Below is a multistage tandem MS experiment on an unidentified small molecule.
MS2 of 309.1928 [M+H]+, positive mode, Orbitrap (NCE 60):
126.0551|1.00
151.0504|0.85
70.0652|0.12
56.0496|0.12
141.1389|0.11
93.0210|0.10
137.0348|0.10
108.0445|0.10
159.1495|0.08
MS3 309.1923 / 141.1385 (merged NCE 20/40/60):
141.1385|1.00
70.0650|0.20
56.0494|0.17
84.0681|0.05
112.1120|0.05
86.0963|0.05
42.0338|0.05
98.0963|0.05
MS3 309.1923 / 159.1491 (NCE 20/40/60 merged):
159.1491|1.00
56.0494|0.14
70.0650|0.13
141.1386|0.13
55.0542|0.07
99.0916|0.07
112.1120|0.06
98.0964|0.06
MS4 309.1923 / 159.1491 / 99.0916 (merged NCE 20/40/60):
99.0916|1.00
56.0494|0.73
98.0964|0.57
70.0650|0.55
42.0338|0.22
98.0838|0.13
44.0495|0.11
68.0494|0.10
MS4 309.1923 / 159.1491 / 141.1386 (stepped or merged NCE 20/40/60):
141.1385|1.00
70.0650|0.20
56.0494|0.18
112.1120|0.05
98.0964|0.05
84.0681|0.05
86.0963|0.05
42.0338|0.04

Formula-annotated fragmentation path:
C15H25N4O3+, minus C7H8N2O3 gives C8H17N2+
C15H25N4O3+, minus C7H6N2O2 gives C8H19N2O+, minus C3H8O gives C5H11N2+
C15H25N4O3+, minus C7H6N2O2 gives C8H19N2O+, minus H2O gives C8H17N2+
- MolecularFormula: C15H24N4O3
- Elucidated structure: c1ccc(NC(=O)N2CCN(CC(O)CC)CC2)nc1OC
